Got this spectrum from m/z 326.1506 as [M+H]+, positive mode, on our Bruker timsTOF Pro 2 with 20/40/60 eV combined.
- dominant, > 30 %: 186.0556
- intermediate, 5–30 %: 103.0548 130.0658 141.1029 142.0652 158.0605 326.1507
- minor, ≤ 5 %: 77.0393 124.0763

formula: C18H19N3O3
groups: amide, lactam, phenol, benzene ring, pyridine, piperidine
smiles: Cc1cccc2c(O)c(C(=O)N3CCCC4C(=O)NCC43)cnc12
name: (4aR,7aS)-1-(4-hydroxy-8-methylquinoline-3-carbonyl)-octahydro-1H-pyrrolo[3,4-b]pyridin-5-one
